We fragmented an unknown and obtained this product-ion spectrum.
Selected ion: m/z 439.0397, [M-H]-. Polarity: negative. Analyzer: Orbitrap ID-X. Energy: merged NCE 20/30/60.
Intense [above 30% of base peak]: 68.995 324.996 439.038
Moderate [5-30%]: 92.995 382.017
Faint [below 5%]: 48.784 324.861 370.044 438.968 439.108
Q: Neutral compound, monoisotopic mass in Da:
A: 440.0475
Q: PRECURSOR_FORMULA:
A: C16H10ClF6N4O2-
Q: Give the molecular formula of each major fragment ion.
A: 68.995 CF3-
Q: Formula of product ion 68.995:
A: CF3-
Q: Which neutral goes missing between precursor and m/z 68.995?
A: C15H10ClF3N4O2
Q: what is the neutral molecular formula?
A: C16H11ClF6N4O2
Q: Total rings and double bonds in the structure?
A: 10
Q: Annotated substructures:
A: aniline nitrogen; benzene ring; pyrimidine; trifluoromethyl; aryl chloride
Q: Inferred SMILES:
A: Cn1c2c(c(=O)n(C)c1=O)C(C(F)(F)F)(C(F)(F)F)N=C(c1ccc(Cl)cc1)N2
